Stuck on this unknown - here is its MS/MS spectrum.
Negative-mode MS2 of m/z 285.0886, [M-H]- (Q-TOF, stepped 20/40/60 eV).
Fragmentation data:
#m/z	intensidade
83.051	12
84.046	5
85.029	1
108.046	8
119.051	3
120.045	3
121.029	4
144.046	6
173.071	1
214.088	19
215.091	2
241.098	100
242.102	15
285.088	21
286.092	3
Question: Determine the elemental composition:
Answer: C15H14N2O4
Question: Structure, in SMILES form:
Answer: O=C(O)C1(C(=O)NCc2coc(-c3ccccc3)n2)CC1
Question: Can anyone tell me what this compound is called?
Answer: 1-{[(2-phenyl-1,3-oxazol-4-yl)methyl]carbamoyl}cyclopropane-1-carboxylic acid
